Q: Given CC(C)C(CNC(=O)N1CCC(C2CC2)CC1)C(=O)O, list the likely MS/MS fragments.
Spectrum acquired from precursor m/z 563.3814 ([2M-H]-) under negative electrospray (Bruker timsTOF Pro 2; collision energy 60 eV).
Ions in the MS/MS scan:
# s above 30% of base peak
281.1866 [C15H25N2O3-]
# m 5-30%
101.0603 [C5H9O2-]; 156.0667 [C7H10NO3-]; 167.1182 [C9H15N2O-]
CCS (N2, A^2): 239.6
